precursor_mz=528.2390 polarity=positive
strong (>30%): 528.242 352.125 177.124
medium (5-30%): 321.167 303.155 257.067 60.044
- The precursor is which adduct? [M+H]+
- What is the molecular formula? C20H37N3O13
- Assigned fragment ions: 352.125 C13H22NO10+; 321.167 C13H25N2O7+; 303.155 C13H23N2O6+; 257.067 C11H13O7+; 177.124 C7H17N2O3+; 60.044 C2H6NO+
- Class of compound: Organic oxygen compounds > Organooxygen compounds > Carbohydrates and carbohydrate conjugates
- Which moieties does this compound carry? alcohol; primary amine; secondary amine
- Structure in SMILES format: C1(NC)CC(N)C(O)C(OC2OC(CO)C(O)C3OC4(OC(C(N)CO)C(O)C(O)C4O)OC23)C1O
- Name: hygromycin b
- Genus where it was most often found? Streptomyces
- Instrument: Orbitrap ID-X
- Which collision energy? NCE 20
